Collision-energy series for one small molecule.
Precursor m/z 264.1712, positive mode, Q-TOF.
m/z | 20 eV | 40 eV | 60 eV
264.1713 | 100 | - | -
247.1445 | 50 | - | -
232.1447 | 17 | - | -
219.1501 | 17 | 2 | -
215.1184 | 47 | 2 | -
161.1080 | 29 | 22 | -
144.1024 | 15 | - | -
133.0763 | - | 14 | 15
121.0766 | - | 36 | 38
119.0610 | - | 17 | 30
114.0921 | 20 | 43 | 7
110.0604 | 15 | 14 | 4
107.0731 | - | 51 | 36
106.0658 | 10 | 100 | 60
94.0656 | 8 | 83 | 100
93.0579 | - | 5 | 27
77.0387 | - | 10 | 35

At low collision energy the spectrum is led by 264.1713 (C14H22N3O2+); at high energy, 94.0656 (C6H8N+) takes over.
Ion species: [M+H]+. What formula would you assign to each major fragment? 247.1445 C14H19N2O2+, 232.1447 C13H18N3O+, 219.1501 C13H19N2O+, 215.1184 C13H15N2O+, 161.1080 C10H13N2+, 144.1024 C7H14NO2+, 133.0763 C8H9N2+, 121.0766 C7H9N2+. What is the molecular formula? C14H21N3O2. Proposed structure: COCC1(C(N)=O)CCCN1Cc1ccncc1C.
